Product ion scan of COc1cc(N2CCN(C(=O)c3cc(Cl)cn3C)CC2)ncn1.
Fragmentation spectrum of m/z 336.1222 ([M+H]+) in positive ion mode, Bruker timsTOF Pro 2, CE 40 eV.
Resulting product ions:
114.011 5 C5H5ClN+
138.066 3 C6H8N3O+
142.006 100 C6H5ClNO+
150.067 5 C7H8N3O+
152.083 8 C7H10N3O+
168.021 2 C8H7ClNO+
179.094 3
195.124 10 C9H15N4O+
211.064 26 C10H12ClN2O+
221.103 3 C10H13N4O2+
336.122 7 C15H19ClN5O2+
